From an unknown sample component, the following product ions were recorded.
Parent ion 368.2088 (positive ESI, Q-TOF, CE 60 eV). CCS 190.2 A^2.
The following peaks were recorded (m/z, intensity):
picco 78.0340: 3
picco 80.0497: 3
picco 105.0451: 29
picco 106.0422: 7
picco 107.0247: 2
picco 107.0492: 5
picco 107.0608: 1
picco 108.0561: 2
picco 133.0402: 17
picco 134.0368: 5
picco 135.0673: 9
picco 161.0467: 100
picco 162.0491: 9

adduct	[M+H]+
precursor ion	C20H26N5O2+
fragments	161.0467 C7H5N4O+; 135.0673 C6H7N4+; 107.0492 C7H7O+
formula	C20H25N5O2
rdbe	11
groups	phenol, urea, benzene ring, pyridine, pyrazole
smiles	CC(CCc1ccc(O)cc1)NC(=O)Nc1cnc2c(cnn2C(C)C)c1
